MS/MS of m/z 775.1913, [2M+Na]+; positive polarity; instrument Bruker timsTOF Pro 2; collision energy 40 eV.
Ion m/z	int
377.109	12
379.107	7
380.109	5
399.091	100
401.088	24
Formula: C19H21ClN2O2S
